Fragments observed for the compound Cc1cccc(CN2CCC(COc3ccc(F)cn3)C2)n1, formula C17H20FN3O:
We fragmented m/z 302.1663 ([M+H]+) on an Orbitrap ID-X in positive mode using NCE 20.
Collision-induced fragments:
m_z = [135.0916, 189.1385, 302.1662];
I = [3, 23, 100];
label = ["C8H11N2+", "C12H17N2+", "C17H21FN3O+"]
